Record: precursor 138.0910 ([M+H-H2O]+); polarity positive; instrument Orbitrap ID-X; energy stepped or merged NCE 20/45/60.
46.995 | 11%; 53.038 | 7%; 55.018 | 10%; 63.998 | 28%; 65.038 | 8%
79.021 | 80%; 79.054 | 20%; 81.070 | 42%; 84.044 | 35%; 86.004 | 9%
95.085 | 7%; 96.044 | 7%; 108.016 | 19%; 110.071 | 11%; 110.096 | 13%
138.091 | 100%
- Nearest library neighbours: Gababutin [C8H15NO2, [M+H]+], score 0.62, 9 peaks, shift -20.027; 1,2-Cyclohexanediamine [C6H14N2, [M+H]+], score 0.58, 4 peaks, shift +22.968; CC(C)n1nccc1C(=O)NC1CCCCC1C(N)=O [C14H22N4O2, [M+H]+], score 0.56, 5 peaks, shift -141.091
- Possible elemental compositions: C8H13NO2 (-2.2 ppm)
- Predicted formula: C8H13NO2
- Anyone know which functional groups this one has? carboxylic acid; secondary amine; piperidine
- 2D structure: O=C(O)C1C2CCC1CNC2
- Name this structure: 3-AZABICYCLO[3.2.1]OCTANE-8-CARBOXYLIC ACID
